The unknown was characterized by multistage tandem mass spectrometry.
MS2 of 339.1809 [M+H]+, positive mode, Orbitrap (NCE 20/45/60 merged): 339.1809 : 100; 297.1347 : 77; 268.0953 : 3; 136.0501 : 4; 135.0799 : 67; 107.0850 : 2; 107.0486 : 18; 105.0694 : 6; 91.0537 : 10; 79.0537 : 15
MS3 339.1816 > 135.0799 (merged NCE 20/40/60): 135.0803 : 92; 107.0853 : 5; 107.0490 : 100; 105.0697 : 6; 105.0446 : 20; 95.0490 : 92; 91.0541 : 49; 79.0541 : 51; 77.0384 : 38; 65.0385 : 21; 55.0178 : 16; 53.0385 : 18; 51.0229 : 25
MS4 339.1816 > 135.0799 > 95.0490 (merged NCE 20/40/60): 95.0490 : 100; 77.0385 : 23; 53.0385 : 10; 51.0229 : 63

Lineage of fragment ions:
C19H23N4O2+ -(C10H12N4O)-> C9H11O+ -(C3H4)-> C6H7O+
1. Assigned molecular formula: C19H22N4O2
2. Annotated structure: CCOc1cccc(CNc2nc3ccncc3n(C(C)C)c2=O)c1
3. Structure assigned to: 2-{[(3-ETHOXYPHENYL)METHYL]AMINO}-4-(PROPAN-2-YL)-3H,4H-PYRIDO[3,4-B]PYRAZIN-3-ONE
